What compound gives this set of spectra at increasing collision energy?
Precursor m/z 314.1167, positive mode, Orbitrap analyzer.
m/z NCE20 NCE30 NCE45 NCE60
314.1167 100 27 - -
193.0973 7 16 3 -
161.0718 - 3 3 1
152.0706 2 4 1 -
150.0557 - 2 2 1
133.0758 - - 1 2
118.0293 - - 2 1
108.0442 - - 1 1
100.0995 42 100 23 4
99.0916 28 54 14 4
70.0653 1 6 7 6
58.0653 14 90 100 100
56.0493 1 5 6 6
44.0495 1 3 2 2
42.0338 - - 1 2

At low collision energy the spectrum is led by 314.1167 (C13H20N3O4S+); at high energy, 58.0653 (C3H8N+) takes over.
ADDUCT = [M+H]+
FRAGMENTS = 100.0995 C5H12N2+; 99.0916 C5H11N2+; 58.0653 C3H8N+
FORMULA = C13H19N3O4S
SMILES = COC(=O)c1ccc(S(=O)(=O)N2CCN(C)CC2)nc1C
